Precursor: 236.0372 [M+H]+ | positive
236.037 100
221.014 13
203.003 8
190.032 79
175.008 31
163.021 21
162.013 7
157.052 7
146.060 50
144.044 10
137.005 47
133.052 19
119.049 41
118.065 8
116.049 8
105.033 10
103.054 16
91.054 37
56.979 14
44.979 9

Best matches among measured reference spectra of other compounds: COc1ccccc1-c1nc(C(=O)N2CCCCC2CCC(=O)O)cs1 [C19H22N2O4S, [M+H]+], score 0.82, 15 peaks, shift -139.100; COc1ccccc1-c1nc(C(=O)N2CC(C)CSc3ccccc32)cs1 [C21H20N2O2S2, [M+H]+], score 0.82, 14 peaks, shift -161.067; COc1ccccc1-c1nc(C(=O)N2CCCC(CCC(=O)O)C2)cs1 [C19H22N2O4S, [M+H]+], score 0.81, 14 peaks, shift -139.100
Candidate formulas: C9H11F2NS2 (-0.7 ppm), C11H9NO3S (-1.7 ppm), C5H12Cl2FN3O2 (+3.7 ppm); 8 CHNOPSFCl formulas within 5 ppm
What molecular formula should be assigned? C11H9NO3S
Which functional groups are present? carboxylic acid; methoxy; benzene ring; thiazole
Elucidated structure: COc1ccccc1-c1nc(C(=O)O)cs1
Instrument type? Orbitrap ID-X
CE: NCE 45%
